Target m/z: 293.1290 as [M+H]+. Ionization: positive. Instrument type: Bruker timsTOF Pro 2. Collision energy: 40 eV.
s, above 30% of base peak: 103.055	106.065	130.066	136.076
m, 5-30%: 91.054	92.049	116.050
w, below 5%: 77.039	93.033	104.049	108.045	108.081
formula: C18H16N2O2
smiles: N#Cc1ccc(CCC(=O)N2CCOc3ccccc32)cc1
